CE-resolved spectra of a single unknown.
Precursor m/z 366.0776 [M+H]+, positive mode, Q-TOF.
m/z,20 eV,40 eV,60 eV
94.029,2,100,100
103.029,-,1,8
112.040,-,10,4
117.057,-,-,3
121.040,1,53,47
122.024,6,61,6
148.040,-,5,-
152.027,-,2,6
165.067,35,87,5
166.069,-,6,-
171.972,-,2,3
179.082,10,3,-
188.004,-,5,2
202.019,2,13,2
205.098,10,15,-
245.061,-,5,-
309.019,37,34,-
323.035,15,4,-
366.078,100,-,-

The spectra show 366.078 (C17H18Cl2N3O2+) as the strongest signal at low energy, with 94.029 (C5H4NO+) taking its place at high energy.
formula	C17H17Cl2N3O2
smiles	CC1CN(c2cc(Cl)ccc2Cl)CCN1C(=O)c1cccc(=O)[nH]1
